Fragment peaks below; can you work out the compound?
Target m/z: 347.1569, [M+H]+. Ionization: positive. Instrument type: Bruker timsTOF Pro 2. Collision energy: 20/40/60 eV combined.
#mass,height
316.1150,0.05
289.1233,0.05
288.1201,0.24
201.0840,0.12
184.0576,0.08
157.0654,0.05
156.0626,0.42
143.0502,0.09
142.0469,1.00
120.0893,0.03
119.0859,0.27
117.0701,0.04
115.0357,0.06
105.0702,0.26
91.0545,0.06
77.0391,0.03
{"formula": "C19H20F2N2O2", "smiles": "CNC(=O)C(NC(=O)CCc1ccccc1C)c1ccc(F)c(F)c1"}
